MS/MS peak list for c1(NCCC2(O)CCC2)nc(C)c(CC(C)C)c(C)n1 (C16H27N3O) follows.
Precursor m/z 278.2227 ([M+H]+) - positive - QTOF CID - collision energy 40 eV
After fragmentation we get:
STRONG (over 30%) at m/z 149.0955, 192.1505.
MEDIUM (5 to 30%) at m/z 180.1504.
WEAK (up to 5%) at m/z 137.0955.
